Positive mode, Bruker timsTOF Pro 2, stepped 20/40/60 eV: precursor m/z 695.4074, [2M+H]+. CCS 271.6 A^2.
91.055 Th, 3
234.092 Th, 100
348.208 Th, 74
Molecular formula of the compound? C22H25N3O. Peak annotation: 348.208 C22H26N3O+; 234.092 C16H12NO+. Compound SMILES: CC1(C)CN(C(=O)c2cn(Cc3ccccc3)c3ccccc23)CCN1.
